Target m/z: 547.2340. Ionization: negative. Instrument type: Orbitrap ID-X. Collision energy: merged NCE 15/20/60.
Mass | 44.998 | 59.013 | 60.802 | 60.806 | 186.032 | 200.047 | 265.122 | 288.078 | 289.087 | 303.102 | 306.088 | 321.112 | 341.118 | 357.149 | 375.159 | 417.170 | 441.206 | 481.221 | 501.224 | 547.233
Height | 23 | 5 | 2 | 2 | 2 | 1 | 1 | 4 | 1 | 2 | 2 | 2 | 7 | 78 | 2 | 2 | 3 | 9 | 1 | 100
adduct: [M+HCOO]-
formula: C28H35FO7
smiles: C(OC(C)=O)C(=O)C12OC3(CCCC3)OC1CC1C3CCC4=CC(=O)C=CC4(C)C3(F)C(O)CC12C
name: amcinonide
